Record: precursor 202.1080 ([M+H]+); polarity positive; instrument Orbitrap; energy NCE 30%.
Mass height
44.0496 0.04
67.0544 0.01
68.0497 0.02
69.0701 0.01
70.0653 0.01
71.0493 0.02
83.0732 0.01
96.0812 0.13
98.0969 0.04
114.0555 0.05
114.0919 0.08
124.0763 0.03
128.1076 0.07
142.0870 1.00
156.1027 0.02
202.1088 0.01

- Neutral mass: 201.1001
- Parent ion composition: C9H16NO4+
- Formula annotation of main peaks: 142.0870 C7H12NO2+, 128.1076 C7H14NO+, 114.0919 C6H12NO+, 114.0555 C5H8NO2+, 98.0969 C6H12N+, 96.0812 C6H10N+, 44.0496 C2H6N+
- Which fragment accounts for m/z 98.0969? C6H12N+
- Observed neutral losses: C2H4O2 (acetic acid) to 142.0870; C4H8O2 (C4H8O2) to 114.0555
- So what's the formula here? C9H15NO4
- Degrees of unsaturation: 3
- What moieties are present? carboxylic acid; lactam; methoxy
- SMILES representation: COC1CCCCN(CC(=O)O)C1=O
